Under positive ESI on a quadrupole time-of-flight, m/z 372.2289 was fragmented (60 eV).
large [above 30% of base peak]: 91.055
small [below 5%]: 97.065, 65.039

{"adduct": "[M+H]+", "formula": "C21H29N3O3", "diagnostic_ions": "91.055 = benzyl/tropylium", "smiles": "c1ccc(CN2CCC3(CC2)CC(NC(=O)C2CCC(=O)N2)CCO3)cc1"}
